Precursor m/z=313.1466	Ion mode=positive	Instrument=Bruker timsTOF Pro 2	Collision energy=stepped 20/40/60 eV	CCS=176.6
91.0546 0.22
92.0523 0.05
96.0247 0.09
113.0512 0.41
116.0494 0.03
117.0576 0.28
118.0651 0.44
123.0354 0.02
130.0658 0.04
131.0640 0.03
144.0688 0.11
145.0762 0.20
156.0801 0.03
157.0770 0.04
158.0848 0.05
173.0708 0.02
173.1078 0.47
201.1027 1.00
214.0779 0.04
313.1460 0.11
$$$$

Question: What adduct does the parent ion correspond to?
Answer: [M+H]+
Question: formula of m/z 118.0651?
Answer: C8H8N+
Question: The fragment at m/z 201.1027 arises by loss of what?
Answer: C5H5FN2
Question: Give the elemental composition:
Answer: C17H17FN4O
Question: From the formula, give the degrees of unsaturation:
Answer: 11
Question: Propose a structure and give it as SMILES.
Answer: C1(=O)CC(Nc2ncccc2F)C(c2cccnc2)N1C1CC1
